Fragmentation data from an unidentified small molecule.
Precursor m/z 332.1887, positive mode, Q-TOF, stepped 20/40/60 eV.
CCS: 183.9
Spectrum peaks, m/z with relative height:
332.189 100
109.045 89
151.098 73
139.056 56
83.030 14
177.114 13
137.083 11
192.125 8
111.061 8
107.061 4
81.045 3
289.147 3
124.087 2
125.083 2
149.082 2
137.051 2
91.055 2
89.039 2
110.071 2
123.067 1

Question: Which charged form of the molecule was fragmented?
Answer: [M+H]+
Question: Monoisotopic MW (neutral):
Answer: 331.1808
Question: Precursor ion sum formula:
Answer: C17H23FN5O+
Question: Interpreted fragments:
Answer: 151.098 C7H11N4+; 139.056 C8H8FO+; 109.045 C7H6F+
Question: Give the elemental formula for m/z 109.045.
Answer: C7H6F+
Question: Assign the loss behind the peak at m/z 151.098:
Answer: C10H12FNO
Question: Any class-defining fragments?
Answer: 109.045 = fluorobenzyl
Question: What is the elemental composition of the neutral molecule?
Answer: C17H22FN5O
Question: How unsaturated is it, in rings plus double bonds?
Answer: 9
Question: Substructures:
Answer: methoxy; tertiary amine; aniline nitrogen; benzene ring; piperazine; pyrimidine; aryl fluoride
Question: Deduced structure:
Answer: CNc1cc(N2CCN(Cc3cc(F)ccc3OC)CC2)ncn1
